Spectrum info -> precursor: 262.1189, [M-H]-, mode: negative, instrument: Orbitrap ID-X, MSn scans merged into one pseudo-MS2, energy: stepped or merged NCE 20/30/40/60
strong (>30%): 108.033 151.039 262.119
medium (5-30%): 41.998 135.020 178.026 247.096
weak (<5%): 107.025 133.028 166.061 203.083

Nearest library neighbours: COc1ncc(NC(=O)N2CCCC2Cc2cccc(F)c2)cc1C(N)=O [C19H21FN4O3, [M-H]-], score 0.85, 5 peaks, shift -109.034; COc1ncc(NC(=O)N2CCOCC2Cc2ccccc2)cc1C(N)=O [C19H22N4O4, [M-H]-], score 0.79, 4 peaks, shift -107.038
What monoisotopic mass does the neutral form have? 263.1270
Neutral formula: C13H17N3O3
Ion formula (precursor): C13H16N3O3-
Fingerprint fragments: 41.998 = cyanate
Determine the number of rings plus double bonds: 7
Structure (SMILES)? COc1ncc(NC(=O)C2CC2(C)C)cc1C(N)=O
Annotated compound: 5-[(1S)-2,2-dimethylcyclopropaneamido]-2-methoxypyridine-3-carboxamide
